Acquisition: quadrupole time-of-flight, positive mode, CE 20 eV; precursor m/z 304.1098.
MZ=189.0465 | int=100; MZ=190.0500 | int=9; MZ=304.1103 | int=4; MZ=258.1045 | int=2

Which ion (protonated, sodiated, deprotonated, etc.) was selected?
[M+H]+
Anyone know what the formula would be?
C15H14FN3O3
Annotate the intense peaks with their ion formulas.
189.0465 C10H6FN2O+
Propose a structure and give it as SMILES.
O=C(O)C1CCCN1C(=O)c1ccc(-n2cccn2)c(F)c1
